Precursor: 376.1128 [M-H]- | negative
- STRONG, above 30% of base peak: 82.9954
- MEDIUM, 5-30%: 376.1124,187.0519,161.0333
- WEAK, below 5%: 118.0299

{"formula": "C21H19N3O2S", "smiles": "O=C(Nc1ccc(C(=O)N2CCCC2c2cccnc2)cc1)c1cccs1", "name": "N-{4-[2-(pyridin-3-yl)pyrrolidine-1-carbonyl]phenyl}thiophene-2-carboxamide", "instrument": "Bruker timsTOF Pro 2", "collision_energy": "40 eV", "ccs": "204.7"}
